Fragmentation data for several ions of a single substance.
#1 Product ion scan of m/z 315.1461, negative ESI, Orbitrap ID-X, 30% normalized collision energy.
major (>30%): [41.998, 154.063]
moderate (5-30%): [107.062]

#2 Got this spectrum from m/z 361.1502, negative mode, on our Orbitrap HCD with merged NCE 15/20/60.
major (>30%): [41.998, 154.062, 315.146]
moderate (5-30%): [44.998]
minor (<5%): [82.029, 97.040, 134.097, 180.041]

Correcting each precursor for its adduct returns 316.1534 from 315.1461 as [M-H]-; 316.1520 from 361.1502 as [M+HCOO]-.
Question: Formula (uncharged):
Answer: C16H20N4O3
Question: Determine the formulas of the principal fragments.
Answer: from the [M-H]- precursor, 154.063 C6H8N3O2-, 41.998 CNO-
Question: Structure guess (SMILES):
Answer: CCc1ccc(NC(=O)NCc2cn(C)c(=O)[nH]c2=O)cc1C
